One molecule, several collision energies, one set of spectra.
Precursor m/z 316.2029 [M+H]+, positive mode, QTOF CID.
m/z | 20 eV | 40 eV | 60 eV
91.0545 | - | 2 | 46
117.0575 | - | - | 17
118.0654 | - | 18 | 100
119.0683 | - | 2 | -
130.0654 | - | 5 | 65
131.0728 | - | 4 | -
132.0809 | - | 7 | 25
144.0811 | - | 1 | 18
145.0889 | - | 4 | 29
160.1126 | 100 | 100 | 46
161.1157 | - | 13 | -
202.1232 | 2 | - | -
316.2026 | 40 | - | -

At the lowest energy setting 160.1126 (C11H14N+) is the base peak; at the highest, 118.0654 (C8H8N+) is.
1. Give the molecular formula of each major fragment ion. 160.1126 C11H14N+, 145.0889 C10H11N+, 144.0811 C10H10N+, 132.0809 C9H10N+, 130.0654 C9H8N+, 118.0654 C8H8N+, 117.0575 C8H7N+, 91.0545 C7H7+
2. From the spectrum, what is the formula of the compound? C18H25N3O2
3. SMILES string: CC1CCc2ccccc2N1CCC(=O)NC1CCN(C)C1=O
